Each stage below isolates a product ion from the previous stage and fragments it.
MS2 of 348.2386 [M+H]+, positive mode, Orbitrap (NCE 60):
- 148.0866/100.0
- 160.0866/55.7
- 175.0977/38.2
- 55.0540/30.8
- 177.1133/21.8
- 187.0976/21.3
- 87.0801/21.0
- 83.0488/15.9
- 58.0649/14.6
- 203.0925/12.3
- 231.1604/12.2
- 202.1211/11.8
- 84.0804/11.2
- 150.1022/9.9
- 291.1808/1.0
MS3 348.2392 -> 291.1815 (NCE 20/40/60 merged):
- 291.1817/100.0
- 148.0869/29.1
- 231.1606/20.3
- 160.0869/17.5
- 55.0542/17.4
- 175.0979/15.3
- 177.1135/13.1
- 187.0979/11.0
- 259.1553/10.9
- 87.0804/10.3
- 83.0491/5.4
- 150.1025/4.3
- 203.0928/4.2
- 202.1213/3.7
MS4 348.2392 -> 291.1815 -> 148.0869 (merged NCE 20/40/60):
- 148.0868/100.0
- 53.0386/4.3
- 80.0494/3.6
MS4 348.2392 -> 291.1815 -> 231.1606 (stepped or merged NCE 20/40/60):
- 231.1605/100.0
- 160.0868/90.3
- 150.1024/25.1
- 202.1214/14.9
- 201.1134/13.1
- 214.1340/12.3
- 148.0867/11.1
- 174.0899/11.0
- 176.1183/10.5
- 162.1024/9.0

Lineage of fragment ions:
C18H30N5O2+ -(C3H7N)-> C15H23N4O2+ -(C7H13NO2)-> C8H10N3+
C18H30N5O2+ -(C3H7N)-> C15H23N4O2+ -(C2H4O2)-> C13H19N4+
What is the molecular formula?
C18H29N5O2
Deduced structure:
CCC(C)(OC)C(=O)N1CCc2nc(N3CCN(C)CC3)ncc2C1
